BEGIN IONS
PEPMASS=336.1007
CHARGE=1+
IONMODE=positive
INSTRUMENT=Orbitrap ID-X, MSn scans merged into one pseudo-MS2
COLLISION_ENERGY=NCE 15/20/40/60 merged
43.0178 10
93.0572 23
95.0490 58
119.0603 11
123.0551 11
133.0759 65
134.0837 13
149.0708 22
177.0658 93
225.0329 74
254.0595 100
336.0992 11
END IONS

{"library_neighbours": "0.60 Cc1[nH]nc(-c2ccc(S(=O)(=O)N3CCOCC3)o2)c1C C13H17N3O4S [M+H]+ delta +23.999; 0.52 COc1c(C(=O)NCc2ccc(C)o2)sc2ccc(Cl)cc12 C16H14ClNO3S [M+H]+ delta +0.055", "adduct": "[M+H]+", "candidate_formulas": "C15H17N3O4S (-1.7 ppm), C15H20ClF2NOS (+3.6 ppm), C9H23Cl2N5O2S (-4.6 ppm); 39 CHNOPSFCl formulas within 5 ppm", "formula": "C15H17N3O4S", "fragments": "254.0595 C10H12N3O3S+, 225.0329 C9H9N2O3S+, 149.0708 C8H9N2O+, 134.0837 C8H10N2+, 133.0759 C8H9N2+, 119.0603 C7H7N2+, 95.0490 C6H7O+, 93.0572 C6H7N+", "rdbe": "9", "groups": "sulfonamide, furan, pyrazole", "smiles": "c1(C)[nH]nc(-c2ccc(S(=O)(=O)NCc3ccc(C)o3)o2)c1C", "name": "5-(3,4-DIMETHYL-1H-PYRAZOL-5-YL)-N-[(5-METHYLFURAN-2-YL)METHYL]FURAN-2-SULFONAMIDE"}
